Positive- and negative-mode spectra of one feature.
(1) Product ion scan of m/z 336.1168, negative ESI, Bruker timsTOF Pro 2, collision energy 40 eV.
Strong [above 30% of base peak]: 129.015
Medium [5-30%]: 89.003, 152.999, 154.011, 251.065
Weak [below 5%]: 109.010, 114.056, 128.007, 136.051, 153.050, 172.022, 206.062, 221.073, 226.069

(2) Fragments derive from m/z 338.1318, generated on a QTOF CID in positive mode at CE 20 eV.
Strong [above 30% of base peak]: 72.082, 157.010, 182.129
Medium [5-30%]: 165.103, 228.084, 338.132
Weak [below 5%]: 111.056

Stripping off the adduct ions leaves 337.1241 from 336.1168 as [M-H]-; 337.1245 from 338.1318 as [M+H]+.
{"formula": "C16H17F2N3O3", "fragments": "from the [M-H]- precursor, 226.069 C11H10F2NO2-, 206.062 C11H9FNO2-, 154.011 C7H2F2NO-, 129.015 C6H3F2O-, 89.003 C6HO-", "smiles": "CC(C)C(NC(=O)c1c(O)cc(F)cc1F)c1nc(C2CC2)no1"}
